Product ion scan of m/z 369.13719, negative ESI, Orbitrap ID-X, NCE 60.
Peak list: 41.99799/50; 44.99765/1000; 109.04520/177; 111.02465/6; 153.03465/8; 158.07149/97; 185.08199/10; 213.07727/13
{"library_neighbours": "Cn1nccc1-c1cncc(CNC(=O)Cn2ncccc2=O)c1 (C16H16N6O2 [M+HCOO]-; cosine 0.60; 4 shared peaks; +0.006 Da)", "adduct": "[M+HCOO]-", "candidate_formulas": "C18H17FN4O (+1.1 ppm), C8H18F2N10S (-4.6 ppm), C17H22ClFN2O (-4.6 ppm); 20 CHNOPSFCl formulas within 5 ppm", "formula": "C18H17FN4O", "diagnostic_ions": "41.99799 = cyanate", "smiles": "Cn1nccc1-c1cncc(CNC(=O)Cc2ccc(F)cc2)c1"}
